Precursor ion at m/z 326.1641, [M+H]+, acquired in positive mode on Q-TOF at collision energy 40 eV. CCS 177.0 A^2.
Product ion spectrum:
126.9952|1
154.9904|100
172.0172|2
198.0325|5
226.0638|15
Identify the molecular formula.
C16H24ClN3O2
State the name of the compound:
2-chloro-5-hydroxy-N-[4-(4-methylpiperazin-1-yl)butan-2-yl]benzamide
Give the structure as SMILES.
CC(CCN1CCN(C)CC1)NC(=O)c1cc(O)ccc1Cl
